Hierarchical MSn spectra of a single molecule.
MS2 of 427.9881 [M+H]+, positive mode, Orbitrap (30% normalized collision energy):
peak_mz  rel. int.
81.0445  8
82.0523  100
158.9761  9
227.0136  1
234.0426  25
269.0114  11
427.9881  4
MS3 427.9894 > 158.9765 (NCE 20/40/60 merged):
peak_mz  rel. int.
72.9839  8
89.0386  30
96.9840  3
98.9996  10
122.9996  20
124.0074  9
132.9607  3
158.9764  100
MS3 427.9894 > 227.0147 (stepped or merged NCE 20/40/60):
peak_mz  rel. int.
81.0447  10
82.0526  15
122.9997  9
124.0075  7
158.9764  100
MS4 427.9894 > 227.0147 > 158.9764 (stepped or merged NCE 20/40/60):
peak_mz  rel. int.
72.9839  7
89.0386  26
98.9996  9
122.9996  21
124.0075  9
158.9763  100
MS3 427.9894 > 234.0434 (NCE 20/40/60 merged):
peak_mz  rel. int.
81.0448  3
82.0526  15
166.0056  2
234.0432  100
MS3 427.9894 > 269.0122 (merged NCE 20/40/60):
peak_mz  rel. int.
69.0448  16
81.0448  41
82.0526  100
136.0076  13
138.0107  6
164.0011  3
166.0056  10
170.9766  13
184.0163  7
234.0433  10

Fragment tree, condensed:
C18H14Cl4N3O+ -(C11H9Cl2N3O)-> C7H5Cl2+
C18H14Cl4N3O+ -(C7H5Cl3)-> C11H9ClN3O+
C18H14Cl4N3O+ -(C7H5Cl2)-> C11H9Cl2N3O+
{"formula": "C18H13Cl4N3O", "name": "oxiconazole", "smiles": "O(Cc1ccc(Cl)cc1Cl)N=C(Cn1ccnc1)c1ccc(Cl)cc1Cl"}
